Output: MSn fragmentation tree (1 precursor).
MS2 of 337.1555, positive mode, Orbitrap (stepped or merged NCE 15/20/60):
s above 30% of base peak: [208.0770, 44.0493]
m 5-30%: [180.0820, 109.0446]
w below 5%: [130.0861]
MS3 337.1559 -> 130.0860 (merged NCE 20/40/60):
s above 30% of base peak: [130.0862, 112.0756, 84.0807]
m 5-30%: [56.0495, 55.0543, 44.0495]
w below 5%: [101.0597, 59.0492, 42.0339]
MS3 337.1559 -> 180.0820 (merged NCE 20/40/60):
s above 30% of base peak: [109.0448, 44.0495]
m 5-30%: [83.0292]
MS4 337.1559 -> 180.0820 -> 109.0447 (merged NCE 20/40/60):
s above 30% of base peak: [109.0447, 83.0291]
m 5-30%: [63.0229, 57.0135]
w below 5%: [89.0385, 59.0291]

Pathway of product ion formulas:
C17H22FN2O4+ -(C11H10FNO2)-> C6H12NO2+
C17H22FN2O4+ -(C7H11NO3)-> C10H11FNO+ -(C3H5NO)-> C7H6F+
1. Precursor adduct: [M+H]+
2. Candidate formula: C17H21FN2O4
3. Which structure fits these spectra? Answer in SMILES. O=C(O)C1CCCN(C(=O)CN(C)C(=O)Cc2ccccc2F)C1
